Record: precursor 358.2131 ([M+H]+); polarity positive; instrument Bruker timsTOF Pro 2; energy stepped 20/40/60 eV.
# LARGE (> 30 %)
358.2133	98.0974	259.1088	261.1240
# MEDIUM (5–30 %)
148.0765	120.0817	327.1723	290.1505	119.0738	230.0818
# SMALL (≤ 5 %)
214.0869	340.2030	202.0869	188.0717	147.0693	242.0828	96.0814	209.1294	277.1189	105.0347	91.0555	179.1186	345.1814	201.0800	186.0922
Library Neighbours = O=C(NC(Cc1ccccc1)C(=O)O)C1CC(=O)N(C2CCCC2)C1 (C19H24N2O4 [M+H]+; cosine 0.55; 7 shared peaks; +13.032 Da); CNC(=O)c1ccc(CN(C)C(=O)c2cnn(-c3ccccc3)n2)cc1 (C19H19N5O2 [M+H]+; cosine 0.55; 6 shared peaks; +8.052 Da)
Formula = C20H27N3O3
Fragments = 261.1240 C14H17N2O3+; 259.1088 C14H15N2O3+; 148.0765 C9H10NO+; 120.0817 C8H10N+; 98.0974 C6H12N+
Rdbe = 9
Groups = amide, lactam, benzene ring
Smiles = CNC(=O)c1ccc(CN(C)C(=O)C2CC(=O)N(C3CCCC3)C2)cc1
Name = 1-cyclopentyl-N-methyl-N-{[4-(methylcarbamoyl)phenyl]methyl}-5-oxopyrrolidine-3-carboxamide
